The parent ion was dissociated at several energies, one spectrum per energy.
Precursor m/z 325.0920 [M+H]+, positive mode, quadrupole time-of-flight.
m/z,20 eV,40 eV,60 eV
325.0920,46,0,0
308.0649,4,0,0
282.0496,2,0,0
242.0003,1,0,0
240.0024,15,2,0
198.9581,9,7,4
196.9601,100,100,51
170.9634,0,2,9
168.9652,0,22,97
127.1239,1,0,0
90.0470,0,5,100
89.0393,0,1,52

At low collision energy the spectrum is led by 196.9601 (C8H6BrO+); at high energy, 90.0470 (C7H6+) takes over.
{"fragments": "240.0024 C10H11BrNO+, 196.9601 C8H6BrO+, 168.9652 C7H6Br+, 90.0470 C7H6+, 89.0393 C7H5+", "formula": "C15H21BrN2O", "smiles": "Brc1cc(C)ccc1C(=O)N1CCNC(C(C)C)C1"}
